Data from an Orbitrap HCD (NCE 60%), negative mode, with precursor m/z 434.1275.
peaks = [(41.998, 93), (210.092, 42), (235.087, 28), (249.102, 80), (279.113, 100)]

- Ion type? [M-H]-
- Formula: C24H22ClN3O3
- Which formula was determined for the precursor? C24H21ClN3O3-
- Note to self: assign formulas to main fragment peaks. 279.113 C17H15N2O2-, 249.102 C16H13N2O-, 41.998 CNO-
- Which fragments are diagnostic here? 41.998 = cyanate
- how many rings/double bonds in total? 15
- Any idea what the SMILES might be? Cc1ccc(C(=O)Nc2ccc(C(=O)NCCNC(=O)c3ccccc3Cl)cc2)cc1
